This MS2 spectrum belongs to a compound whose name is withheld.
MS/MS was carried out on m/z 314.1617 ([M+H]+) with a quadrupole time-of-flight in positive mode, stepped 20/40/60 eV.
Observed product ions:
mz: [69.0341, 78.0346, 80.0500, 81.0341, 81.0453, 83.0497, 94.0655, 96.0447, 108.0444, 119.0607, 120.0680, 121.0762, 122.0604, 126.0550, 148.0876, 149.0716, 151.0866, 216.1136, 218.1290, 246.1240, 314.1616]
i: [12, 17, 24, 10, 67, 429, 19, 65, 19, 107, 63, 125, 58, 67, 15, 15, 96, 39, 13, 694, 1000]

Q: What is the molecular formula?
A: C16H19N5O2
Q: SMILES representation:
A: Cc1ccn(C)c1-c1nnc(C2OCCC2Cn2cccn2)o1
Q: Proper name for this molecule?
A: 2-(1,3-dimethyl-1H-pyrrol-2-yl)-5-[(2S,3S)-3-[(1H-pyrazol-1-yl)methyl]oxolan-2-yl]-1,3,4-oxadiazole
